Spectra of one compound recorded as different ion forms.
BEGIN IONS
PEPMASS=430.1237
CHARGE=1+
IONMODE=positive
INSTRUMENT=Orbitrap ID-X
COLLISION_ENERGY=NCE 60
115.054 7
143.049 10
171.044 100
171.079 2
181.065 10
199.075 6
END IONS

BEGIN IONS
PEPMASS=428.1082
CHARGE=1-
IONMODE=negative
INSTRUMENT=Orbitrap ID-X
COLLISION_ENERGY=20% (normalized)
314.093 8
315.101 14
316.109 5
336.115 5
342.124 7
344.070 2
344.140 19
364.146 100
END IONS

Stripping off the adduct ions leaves 429.1164 from 430.1237 as [M+H]+, 429.1155 from 428.1082 as [M-H]-.
FORMULA	C21H20FN3O4S
FRAGMENTS	from the [M-H]- precursor, 364.146 C21H19FN3O2-; 344.140 C21H18N3O2-; 342.124 C21H16N3O2-; 336.115 C19H15FN3O2-; 314.093 C19H12N3O2-
SMILES	CCOc1ccc2ccccc2c1C(=O)Nc1cc2c(cc1F)N(C)S(=O)(=O)N2C
